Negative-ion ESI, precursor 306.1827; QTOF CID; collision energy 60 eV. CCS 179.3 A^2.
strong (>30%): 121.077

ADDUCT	[M+HCOO]-
FORMULA	C15H23N3O
PRECURSOR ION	C16H24N3O3-
FRAGMENTS	121.077 C7H9N2-
SMILES	Cc1ccc(NC(=O)NC(C)(C)C2CCC2)c(C)n1
